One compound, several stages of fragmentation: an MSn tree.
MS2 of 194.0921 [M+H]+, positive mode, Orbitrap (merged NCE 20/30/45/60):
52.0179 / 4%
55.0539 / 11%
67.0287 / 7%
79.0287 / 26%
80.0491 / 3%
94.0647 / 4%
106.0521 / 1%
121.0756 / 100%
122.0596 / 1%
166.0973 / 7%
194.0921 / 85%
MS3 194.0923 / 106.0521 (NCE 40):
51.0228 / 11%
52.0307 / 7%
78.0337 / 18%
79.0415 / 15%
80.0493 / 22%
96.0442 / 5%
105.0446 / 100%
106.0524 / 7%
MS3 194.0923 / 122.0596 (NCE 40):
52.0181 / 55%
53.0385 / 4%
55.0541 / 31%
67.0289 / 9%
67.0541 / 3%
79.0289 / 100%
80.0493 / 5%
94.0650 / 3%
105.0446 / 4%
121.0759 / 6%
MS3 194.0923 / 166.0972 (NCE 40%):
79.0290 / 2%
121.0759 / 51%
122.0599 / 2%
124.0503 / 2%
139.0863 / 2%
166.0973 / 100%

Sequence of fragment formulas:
C9H12N3O2+, minus C3H6NO2 gives C6H6N2+
C9H12N3O2+, minus CO gives C8H12N3O+
Give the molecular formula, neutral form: C9H11N3O2
Structure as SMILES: c1(C(=O)O)cc(N2CCCC2)ncn1
